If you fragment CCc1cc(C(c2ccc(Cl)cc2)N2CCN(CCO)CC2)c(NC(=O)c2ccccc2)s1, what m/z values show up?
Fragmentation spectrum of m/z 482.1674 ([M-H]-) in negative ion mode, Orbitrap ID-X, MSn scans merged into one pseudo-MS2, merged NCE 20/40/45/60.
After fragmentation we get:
above 30% of base peak	353.0631, 482.1653 [C26H29ClN3O2S-], 248.0293, 123.0142 [C6H5NS-]
5-30%	214.0417, 221.0184, 354.0704
below 5%	229.0414
